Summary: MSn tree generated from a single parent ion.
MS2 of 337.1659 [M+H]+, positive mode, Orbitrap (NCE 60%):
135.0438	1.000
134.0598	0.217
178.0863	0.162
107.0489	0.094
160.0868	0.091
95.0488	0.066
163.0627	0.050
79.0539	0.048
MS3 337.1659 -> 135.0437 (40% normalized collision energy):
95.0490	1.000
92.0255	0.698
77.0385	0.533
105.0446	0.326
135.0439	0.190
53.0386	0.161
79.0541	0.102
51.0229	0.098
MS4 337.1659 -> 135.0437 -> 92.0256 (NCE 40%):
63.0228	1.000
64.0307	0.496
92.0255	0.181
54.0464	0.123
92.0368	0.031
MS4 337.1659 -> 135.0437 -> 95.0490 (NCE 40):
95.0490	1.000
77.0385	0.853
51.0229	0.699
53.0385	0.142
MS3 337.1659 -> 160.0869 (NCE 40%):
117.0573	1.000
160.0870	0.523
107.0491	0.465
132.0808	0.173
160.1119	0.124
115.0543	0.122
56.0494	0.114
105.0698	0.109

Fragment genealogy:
C19H21N4O2+ -(C11H14N4)-> C8H7O2+ -(C2H3O)-> C6H4O+
C19H21N4O2+ -(C11H14N4)-> C8H7O2+ -(C2O)-> C6H7O+
C19H21N4O2+ -(C10H11NO2)-> C9H10N3+
{"formula": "C19H20N4O2", "smiles": "COc1ccccc1C(=O)NCCn1nc(-c2cccnc2)cc1C"}
